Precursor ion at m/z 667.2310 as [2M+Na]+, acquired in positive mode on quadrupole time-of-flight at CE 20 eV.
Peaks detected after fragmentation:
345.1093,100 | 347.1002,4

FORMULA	C15H19ClN4O2
